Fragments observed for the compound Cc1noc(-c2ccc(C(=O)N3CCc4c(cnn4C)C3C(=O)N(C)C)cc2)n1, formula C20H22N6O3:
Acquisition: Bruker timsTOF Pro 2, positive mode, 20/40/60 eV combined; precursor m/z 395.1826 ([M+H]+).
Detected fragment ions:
dominant: 187.051, 322.131 | intermediate: 103.018, 136.087, 159.056, 164.119, 350.124, 395.184 | minor: 75.023, 90.034, 107.061, 109.076, 119.061, 121.075, 132.021, 147.056, 148.088
